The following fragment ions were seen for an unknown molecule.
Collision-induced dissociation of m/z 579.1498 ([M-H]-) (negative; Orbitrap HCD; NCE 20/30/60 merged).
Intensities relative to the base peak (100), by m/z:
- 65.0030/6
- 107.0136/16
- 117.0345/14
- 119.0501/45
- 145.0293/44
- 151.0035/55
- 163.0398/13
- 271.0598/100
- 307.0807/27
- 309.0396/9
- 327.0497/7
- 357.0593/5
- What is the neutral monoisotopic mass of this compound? 580.1581
- Precursor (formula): C30H27O12-
- Major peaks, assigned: 307.0807 C15H15O7-, 271.0598 C15H11O5-, 163.0398 C9H7O3-, 151.0035 C7H3O4-, 145.0293 C9H5O2-, 119.0501 C8H7O-, 117.0345 C8H5O-, 107.0136 C6H3O2-
- Going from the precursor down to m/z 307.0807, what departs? C15H12O5
- From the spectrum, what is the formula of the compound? C30H28O12
- Compute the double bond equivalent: 17
- Into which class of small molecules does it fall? Phenylpropanoids and polyketides > Flavonoids > Flavonoid glycosides
- Predicted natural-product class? Shikimates and Phenylpropanoids / Flavonoids
- What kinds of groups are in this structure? ester, ketone, phenol, alcohol, benzene ring
- Structure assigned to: 7-[3-O-(4-Hydroxycinnamoyl)-beta-D-glucopyranosyloxy]-4',5-dihydroxyflavanone
- What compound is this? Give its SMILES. c1cc(O)ccc1C1CC(=O)c2c(O)cc(OC3OC(CO)C(O)C(OC(=O)C=Cc4ccc(O)cc4)C3O)cc2O1
- The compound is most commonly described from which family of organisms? Euphorbiaceae
